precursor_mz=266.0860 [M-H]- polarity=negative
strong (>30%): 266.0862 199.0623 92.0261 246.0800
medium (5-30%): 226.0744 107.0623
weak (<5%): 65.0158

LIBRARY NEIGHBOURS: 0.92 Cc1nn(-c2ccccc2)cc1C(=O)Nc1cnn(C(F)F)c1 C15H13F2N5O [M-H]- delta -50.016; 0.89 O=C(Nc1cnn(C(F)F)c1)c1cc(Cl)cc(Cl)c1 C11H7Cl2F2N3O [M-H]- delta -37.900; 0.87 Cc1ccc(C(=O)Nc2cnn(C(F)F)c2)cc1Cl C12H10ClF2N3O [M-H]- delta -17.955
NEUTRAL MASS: 267.0932
FORMULA: C11H11F2N5O
PRECURSOR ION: C11H10F2N5O-
FRAGMENTS: 246.0800 C11H9FN5O-, 226.0744 C11H8N5O-, 199.0623 C10H7N4O-
NEUTRAL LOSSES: FH (hydrogen fluoride) to 246.0800
SMILES: O=C(Nc1cnn(C(F)F)c1)c1cc(C2CC2)[nH]n1
INSTRUMENT: Bruker timsTOF Pro 2
COLLISION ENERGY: 20 eV
CCS: 160.3
